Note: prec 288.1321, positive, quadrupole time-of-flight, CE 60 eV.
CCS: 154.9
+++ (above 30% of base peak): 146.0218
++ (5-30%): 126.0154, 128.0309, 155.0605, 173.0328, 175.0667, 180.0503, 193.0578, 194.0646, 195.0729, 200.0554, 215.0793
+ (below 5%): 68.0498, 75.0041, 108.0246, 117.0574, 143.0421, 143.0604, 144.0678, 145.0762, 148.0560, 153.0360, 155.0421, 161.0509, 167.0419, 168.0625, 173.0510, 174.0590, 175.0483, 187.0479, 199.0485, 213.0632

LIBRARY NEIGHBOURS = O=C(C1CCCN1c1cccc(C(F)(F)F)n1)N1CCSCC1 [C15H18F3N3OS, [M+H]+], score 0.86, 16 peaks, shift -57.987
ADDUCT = [M+H]+
FORMULA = C13H16F3N3O
FRAGMENTS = 215.0793 C10H10F3N2+, 146.0218 C6H3F3N+, 126.0154 C6H2F2N+
SMILES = CN(C)C(=O)C1CCCN1c1cccc(C(F)(F)F)n1
NAME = N,N-dimethyl-1-[6-(trifluoromethyl)pyridin-2-yl]pyrrolidine-2-carboxamide
